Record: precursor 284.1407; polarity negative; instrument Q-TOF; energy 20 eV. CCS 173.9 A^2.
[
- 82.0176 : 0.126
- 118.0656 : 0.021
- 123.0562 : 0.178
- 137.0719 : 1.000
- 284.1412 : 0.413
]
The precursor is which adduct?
[M-H]-
What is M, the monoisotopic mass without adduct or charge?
285.1477
Formula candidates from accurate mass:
C16H19N3O2 (+0.9 ppm), C13H23ClF3N (+3.0 ppm), C9H24FN5S2 (+7.9 ppm), C9H24N3O5P (+9.2 ppm), C14H18F3N3 (+9.4 ppm); 22 CHNOPSFCl formulas within 10 ppm
MolecularFormula:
C16H19N3O2
Main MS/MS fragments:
137.0719 C7H9N2O-, 123.0562 C6H7N2O-
Which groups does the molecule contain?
amide; benzene ring; pyrimidine
Proposed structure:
Cc1ccccc1CNC(=O)Cn1cnc(C)c(C)c1=O
Structure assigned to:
2-(4,5-dimethyl-6-oxo-1,6-dihydropyrimidin-1-yl)-N-[(2-methylphenyl)methyl]acetamide
